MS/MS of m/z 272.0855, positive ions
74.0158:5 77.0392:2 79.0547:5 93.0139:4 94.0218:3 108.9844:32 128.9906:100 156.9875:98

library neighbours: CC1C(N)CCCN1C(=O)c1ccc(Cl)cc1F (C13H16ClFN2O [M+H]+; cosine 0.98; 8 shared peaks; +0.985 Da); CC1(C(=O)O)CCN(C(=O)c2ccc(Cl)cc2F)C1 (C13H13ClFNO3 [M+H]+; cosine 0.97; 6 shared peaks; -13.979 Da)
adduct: [M+H]+
formula: C13H15ClFNO2
fragments: 128.9906 C6H3ClF+; 108.9844 C6H2Cl+; 94.0218 C6H3F+; 93.0139 C6H2F+; 79.0547 C6H7+
smiles: O=C(NCCC1CCCO1)c1ccc(Cl)cc1F
instrument: Bruker timsTOF Pro 2
collision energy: 60 eV
ccs: 156.8
